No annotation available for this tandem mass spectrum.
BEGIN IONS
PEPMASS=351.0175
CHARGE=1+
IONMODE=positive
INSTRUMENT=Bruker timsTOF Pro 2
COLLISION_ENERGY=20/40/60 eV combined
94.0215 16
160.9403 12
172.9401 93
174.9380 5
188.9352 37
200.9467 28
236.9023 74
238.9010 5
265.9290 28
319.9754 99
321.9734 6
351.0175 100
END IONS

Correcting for [M+H]+, the parent compound comes out at 351.0175 - 1.0073 = 350.0102 Da.
The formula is C12H16BrFN2O2S (+0.7 ppm, RDBE 5).
Major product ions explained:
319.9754 C11H12BrFNO2S+, loss of methylamine (CH5N)
265.9290 C7H6BrFNO2S+, loss of C5H11N
236.9023 C6H3BrFO2S+, loss of C6H14N2
172.9401 C6H3BrF+, loss of C6H14N2O2S
94.0215 C6H3F+, loss of C6H14BrN2O2S
Verdict: CNC1CCCN(S(=O)(=O)c2ccc(F)cc2Br)C1 (formula C12H16BrFN2O2S).
